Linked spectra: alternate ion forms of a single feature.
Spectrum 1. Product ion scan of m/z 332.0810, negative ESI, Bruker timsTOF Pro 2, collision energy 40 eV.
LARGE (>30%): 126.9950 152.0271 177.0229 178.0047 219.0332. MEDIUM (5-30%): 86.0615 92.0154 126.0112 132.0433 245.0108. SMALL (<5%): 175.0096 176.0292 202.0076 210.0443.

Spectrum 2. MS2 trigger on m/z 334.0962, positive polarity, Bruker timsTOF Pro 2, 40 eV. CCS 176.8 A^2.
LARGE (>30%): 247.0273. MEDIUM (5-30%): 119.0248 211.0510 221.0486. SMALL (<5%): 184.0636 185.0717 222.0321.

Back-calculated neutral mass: 333.0883 from 332.0810 as [M-H]-; 333.0889 from 334.0962 as [M+H]+.
{"formula": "C16H16ClN3O3", "fragments": "from the [M+H]+ precursor, 247.0273 C12H8ClN2O2+; 221.0486 C11H10ClN2O+; 211.0510 C12H7N2O2+; 119.0248 C6H3N2O+", "smiles": "O=C(Nc1ccnc(Oc2ccccc2Cl)c1)N1CCC1CO"}
